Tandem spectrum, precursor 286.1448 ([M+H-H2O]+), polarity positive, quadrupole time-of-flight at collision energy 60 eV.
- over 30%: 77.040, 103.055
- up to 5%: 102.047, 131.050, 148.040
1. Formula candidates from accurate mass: C10H21N7O2S (+1.1 ppm), C9H23ClFN5O3 (+2.4 ppm), C17H21NO4 (+3.4 ppm), C10H18FN7O3 (+8.5 ppm); 23 CHNOPSFCl formulas within 10 ppm
2. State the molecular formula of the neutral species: C17H21NO4
3. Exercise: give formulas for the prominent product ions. 131.050 C9H7O+, 103.055 C8H7+, 102.047 C8H6+, 77.040 C6H5+
4. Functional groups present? amide; alcohol; benzene ring
5. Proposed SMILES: CC(O)(CC(=O)NC1(c2ccc3c(c2)OCO3)CC1)C1CC1
